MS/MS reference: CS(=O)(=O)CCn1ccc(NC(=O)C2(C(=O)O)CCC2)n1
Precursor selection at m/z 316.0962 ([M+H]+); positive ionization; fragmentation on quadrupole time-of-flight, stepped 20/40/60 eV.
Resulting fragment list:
78.9856 8
81.0012 7
81.0343 5
83.0486 13
84.0564 10
99.0447 10
107.0167 33
109.0278 8
110.0354 12
110.0719 4
136.0513 5
162.0669 23
190.0650 100
216.0444 41
254.0963 5
270.0551 20
270.0917 4
272.1072 6
298.0866 44
316.0970 49
CCS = 172.0
